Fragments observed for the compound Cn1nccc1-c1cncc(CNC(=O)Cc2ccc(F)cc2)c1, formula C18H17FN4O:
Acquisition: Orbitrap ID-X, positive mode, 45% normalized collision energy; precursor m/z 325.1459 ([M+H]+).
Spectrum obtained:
strong (>30%): 109.0447 [C7H6F+] 172.0869 [C10H10N3+] 189.1134 [C10H13N4+] 325.1457 [C18H18FN4O+]
medium (5-30%): 118.0652 [C8H8N+] 145.0758 173.0947 [C10H11N3+] 187.0976 [C10H11N4+] 211.0973 [C12H11N4+] 307.1345 [C18H16FN4+]
weak (<5%): 160.0867 [C9H10N3+] 190.0967
